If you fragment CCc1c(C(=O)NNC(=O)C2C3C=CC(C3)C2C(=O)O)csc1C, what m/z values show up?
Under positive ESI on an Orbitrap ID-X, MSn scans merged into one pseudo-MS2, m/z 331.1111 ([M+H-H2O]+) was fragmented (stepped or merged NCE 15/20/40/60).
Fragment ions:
-----
44.9794|0.07
53.0386|0.07 (C4H5+)
58.9950|0.11
65.0385|0.10 (C5H5+)
81.0699|0.06 (C6H9+)
91.0542|0.25 (C7H7+)
97.0106|0.49 (C5H5S+)
110.0185|0.08 (C6H6S+)
111.0263|0.06 (C6H7S+)
125.0420|0.41 (C7H9S+)
135.0264|0.09 (C8H7S+)
153.0370|1.00 (C8H9OS+)
-----
